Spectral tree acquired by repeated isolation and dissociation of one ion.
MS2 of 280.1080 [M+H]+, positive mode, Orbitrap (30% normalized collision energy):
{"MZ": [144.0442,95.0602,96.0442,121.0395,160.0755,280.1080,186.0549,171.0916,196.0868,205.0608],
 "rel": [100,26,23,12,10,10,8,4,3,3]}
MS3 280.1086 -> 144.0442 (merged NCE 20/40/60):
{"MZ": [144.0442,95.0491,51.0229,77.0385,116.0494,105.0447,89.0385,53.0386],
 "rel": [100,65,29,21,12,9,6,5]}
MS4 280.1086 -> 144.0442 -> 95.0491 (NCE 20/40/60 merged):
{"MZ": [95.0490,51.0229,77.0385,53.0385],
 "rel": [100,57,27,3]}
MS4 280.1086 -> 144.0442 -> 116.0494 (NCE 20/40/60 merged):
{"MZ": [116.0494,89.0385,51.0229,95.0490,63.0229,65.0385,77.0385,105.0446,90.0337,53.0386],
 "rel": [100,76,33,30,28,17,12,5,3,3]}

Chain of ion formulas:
C16H14N3O2+ -(C7H8N2O)-> C9H6NO+ -(CO)-> C8H6N+
- Identify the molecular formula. C16H13N3O2
- Any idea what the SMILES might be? Cc1onc(-c2ccccc2)c1C(=O)Nc1ccncc1
